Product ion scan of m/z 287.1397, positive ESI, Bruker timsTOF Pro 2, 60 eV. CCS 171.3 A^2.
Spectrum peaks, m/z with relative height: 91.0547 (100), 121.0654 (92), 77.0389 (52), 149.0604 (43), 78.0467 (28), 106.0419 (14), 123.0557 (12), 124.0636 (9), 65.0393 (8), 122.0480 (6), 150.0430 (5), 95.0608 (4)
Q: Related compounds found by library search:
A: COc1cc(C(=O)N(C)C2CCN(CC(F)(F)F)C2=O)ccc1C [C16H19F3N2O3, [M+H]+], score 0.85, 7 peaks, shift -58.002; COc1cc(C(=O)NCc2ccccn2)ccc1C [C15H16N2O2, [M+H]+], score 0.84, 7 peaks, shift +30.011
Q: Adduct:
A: [M+H]+
Q: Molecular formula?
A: C16H18N2O3
Q: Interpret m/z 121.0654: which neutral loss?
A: C8H10N2O2
Q: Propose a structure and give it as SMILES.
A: COc1ccc(C(=O)Nc2ccc(OC)nc2C)c(C)c1
